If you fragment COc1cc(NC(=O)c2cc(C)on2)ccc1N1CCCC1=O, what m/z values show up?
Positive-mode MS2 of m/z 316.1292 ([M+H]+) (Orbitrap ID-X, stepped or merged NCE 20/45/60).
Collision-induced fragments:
69.0332 13 C4H5O+
84.0440 4 C4H6NO+
128.0339 7
151.0863 4 C8H11N2O+
162.0422 3 C8H6N2O2+
163.0501 3 C8H7N2O2+
163.0864 5 C9H11N2O+
164.0578 3 C8H8N2O2+
177.0658 4 C9H9N2O2+
200.0580 3 C11H8N2O2+
205.0969 5 C11H13N2O2+
206.1048 9 C11H14N2O2+
215.0815 5 C12H11N2O2+
233.0919 25 C12H13N2O3+
245.0795 3
246.0872 2 C12H12N3O3+
260.1028 2 C13H14N3O3+
274.1185 4 C14H16N3O3+
316.1287 100 C16H18N3O4+
